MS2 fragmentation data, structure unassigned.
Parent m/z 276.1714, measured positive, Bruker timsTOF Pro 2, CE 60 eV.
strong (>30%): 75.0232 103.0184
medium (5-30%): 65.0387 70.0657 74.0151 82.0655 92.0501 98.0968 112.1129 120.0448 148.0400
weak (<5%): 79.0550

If [M+H]+ is correct, the neutral compound is 276.1714 - 1.0073 = 275.1641 Da.
Against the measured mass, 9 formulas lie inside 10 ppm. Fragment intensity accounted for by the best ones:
C15H21N3O2 +2.7 ppm, 100%
C10H22ClN7 +5.8 ppm, 80%
C8H18FN9O +8.3 ppm, 39%
Most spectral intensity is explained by C15H21N3O2; it sits at +2.7 ppm with RDBE 7.
Fragment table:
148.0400 C8H6NO2+, loss of C7H16N2
120.0448 C7H6NO+, loss of C8H16N2O
112.1129 C7H14N+, loss of C8H8N2O2
103.0184 C7H3O+, loss of C8H19N3O
98.0968 C6H12N+, loss of C9H10N2O2
92.0501 C6H6N+, loss of C9H16N2O2
82.0655 C5H8N+, loss of C10H14N2O2
75.0232 C6H3+, loss of C9H19N3O2
70.0657 C4H8N+, loss of C11H14N2O2; pyrrolinium (proline/pyrrolidine immonium)
Bond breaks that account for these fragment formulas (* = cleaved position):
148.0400 *C(=O)c1ccc(C(N)=O)cc1
120.0448 *c1ccc(C(N)=O)cc1
112.1129 *CC1CCC(C)N1C
98.0968 *C1CCC(C)N1C
Name: N1-{[(2S,5S)-1,5-dimethylpyrrolidin-2-yl]methyl}benzene-1,4-dicarboxamide; Formula: C15H21N3O2; SMILES: CC1CCC(CNC(=O)c2ccc(C(N)=O)cc2)N1C
